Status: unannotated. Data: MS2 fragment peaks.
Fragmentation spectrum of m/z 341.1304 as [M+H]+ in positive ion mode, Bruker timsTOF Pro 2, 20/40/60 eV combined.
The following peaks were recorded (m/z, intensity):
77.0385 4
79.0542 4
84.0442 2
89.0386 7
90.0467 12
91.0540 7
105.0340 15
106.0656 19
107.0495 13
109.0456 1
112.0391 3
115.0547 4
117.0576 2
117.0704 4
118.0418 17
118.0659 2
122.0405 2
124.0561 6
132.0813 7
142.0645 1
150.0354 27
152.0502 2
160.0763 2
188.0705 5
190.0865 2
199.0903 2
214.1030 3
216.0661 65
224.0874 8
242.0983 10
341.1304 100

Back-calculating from [M+H]+, 341.1304 - 1.0073 yields a neutral mass of 340.1231 Da.
71 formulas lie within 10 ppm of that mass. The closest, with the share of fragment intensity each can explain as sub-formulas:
C12H17FN8OS +0.3 ppm, 100%
C16H18F2N2O4 -1.0 ppm, 92%
C19H17FN2O3 +2.4 ppm, 100%
C14H18ClFN6O +4.9 ppm, 96%
C13H18FN6O2P +5.4 ppm, 100%
Tie-break: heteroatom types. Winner C19H17FN2O3 (+2.4 ppm, RDBE 12); runner-up C12H17FN8OS needs more element kinds.
Consistent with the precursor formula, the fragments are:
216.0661 C12H10NO3+, loss of C7H8FN
150.0354 C8H5FNO+, loss of C11H13NO2
118.0418 C8H6O+, loss of C11H12FN2O2
107.0495 C7H7O+, loss of C12H11FN2O2
106.0656 C7H8N+, loss of C12H10FNO3
105.0340 C7H5O+, loss of C12H13FN2O2; benzoyl
90.0467 C7H6+, loss of C12H12FN2O3
These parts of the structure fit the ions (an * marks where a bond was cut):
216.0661 *C(=O)c1ccc(CN2C(=O)CCC2=O)cc1
150.0354 *C(=O)Nc1ccc(F)cc1C
118.0418 *Cc1ccc(C(*)=O)cc1
107.0495 *C(=O)c1ccc(*)cc1
On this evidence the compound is 4-[(2,5-dioxopyrrolidin-1-yl)methyl]-N-(4-fluoro-2-methylphenyl)benzamide (C19H17FN2O3), SMILES Cc1cc(F)ccc1NC(=O)c1ccc(CN2C(=O)CCC2=O)cc1.
